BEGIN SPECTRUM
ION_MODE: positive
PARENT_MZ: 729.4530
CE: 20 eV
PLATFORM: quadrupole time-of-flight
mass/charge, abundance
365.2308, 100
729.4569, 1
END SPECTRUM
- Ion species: [2M+H]+
- Give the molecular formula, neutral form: C17H28N6O3
- Assign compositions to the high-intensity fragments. 365.2308 C17H29N6O3+
